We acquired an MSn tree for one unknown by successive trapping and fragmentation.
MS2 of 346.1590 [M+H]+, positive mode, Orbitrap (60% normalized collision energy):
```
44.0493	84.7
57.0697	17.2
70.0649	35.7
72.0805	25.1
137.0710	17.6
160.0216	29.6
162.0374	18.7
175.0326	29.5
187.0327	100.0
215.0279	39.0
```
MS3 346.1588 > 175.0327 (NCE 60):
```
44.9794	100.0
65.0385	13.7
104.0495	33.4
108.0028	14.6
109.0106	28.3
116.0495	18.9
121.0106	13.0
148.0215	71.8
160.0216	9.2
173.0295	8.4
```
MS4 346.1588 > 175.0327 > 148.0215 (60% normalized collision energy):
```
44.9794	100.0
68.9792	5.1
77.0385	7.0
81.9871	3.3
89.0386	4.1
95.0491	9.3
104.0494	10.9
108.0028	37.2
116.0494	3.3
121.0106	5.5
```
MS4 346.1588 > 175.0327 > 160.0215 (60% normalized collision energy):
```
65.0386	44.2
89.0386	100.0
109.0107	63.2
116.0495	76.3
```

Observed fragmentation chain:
C18H24N3O2S+ -(C9H17NO2)-> C9H7N2S+ -(CHN)-> C8H6NS+
C18H24N3O2S+ -(C9H17NO2)-> C9H7N2S+ -(HN)-> C9H6NS+
{"formula": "C18H23N3O2S", "smiles": "C1(=O)CN(CCCOCCCC)C(N)=C1c1nc2ccccc2s1", "name": "(Chimeric precursor selection)"}
